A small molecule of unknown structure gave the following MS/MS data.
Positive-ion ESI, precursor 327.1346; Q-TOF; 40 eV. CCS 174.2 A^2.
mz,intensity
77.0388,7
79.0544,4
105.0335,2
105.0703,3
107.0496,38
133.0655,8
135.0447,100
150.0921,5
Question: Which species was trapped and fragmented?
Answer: [M+H]+
Question: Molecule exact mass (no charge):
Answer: 326.1267
Question: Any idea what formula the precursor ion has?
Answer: C18H19N2O4+
Question: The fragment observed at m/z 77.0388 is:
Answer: C6H5+
Question: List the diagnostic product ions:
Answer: 135.0447 = methylenedioxybenzyl or methoxybenzoyl; 107.0496 = hydroxybenzyl; 77.0388 = phenyl
Question: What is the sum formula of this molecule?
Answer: C18H18N2O4
Question: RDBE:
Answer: 11
Question: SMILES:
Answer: O=C(NCc1ccc2c(c1)OCO2)NCC1Cc2ccccc2O1
